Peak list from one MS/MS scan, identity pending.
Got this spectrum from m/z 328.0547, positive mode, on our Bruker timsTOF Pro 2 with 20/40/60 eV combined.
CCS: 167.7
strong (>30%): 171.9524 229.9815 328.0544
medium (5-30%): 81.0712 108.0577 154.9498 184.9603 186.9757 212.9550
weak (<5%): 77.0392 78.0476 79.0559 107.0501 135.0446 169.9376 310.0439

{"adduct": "[M+H]+", "formula": "C14H18BrNO3", "smiles": "COc1ccc(Br)c(C(=O)NC2CCC(O)CC2)c1"}
